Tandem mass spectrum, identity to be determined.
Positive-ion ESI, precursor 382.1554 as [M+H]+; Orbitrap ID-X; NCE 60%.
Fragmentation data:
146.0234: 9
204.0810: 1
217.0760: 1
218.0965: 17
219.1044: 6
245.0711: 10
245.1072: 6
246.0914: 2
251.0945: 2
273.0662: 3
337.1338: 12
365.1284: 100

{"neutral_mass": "381.1477", "precursor_ion": "C24H20N3O2+", "neutral_losses": "H3N (ammonia) to 365.1284, CH3NO (formamide (or NH3 + CO)) to 337.1338", "formula": "C24H19N3O2", "groups": "amide, benzene ring, pyridine", "smiles": "Cc1ccc(-c2cc(C(=O)Nc3ccccc3C(N)=O)c3ccccc3n2)cc1", "name": "N-(2-carbamoylphenyl)-2-(4-methylphenyl)quinoline-4-carboxamide"}
